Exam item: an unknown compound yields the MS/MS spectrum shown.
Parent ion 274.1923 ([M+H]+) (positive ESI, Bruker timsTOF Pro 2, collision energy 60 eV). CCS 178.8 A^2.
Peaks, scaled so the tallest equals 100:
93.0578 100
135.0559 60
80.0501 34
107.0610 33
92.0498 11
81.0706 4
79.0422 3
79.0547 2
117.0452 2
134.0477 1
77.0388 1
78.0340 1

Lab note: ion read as [M+H]+, so M = 274.1923 - 1.0073 = 273.1850 Da.
Within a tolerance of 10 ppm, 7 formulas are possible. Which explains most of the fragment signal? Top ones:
C13H24FN3O2 -0.8 ppm, 93%
C14H28NO2P -2.7 ppm, 95%
C16H23N3O +3.3 ppm, 100%
Result: C16H23N3O explains the most MS/MS signal at +3.3 ppm, RDBE 7.
So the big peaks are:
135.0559 C7H7N2O+, loss of C9H17N
107.0610 C6H7N2+, loss of C10H17NO
93.0578 C6H7N+, loss of C10H17N2O
92.0498 C6H6N+, loss of C10H18N2O
81.0706 C6H9+, loss of C10H15N3O
80.0501 C5H6N+, loss of C11H18N2O
Assigned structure c1cc(CNC(=O)NC2CC2C2CCCCC2)ccn1; molecular formula C16H23N3O.
